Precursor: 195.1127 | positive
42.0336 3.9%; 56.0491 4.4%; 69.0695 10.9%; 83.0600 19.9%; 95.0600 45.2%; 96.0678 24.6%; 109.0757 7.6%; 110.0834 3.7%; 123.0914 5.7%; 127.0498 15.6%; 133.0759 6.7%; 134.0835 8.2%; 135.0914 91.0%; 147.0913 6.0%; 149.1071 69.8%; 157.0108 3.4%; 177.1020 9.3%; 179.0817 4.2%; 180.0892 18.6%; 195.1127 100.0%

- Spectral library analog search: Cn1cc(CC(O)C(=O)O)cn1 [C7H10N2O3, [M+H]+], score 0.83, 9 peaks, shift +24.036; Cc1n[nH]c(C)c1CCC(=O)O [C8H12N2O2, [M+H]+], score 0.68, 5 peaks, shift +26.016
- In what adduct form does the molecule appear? [M+H]+
- Composition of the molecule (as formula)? C10H14N2O2
- Annotate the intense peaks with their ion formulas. 180.0892 C9H12N2O2+, 177.1020 C10H13N2O+, 149.1071 C9H13N2+, 135.0914 C8H11N2+, 96.0678 C5H8N2+, 95.0600 C5H7N2+, 83.0600 C4H7N2+, 69.0695 C5H9+
- What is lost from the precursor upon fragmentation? CH3 (a methyl radical) to 180.0892, H2O (water) to 177.1020, CH2O2 (formic acid (or H2O + CO)) to 149.1071
- Candidate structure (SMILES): Cc1cn2c(n1)C(C)CC(C(=O)O)C2
- Instrument: Orbitrap ID-X
- CE: 45% (normalized)
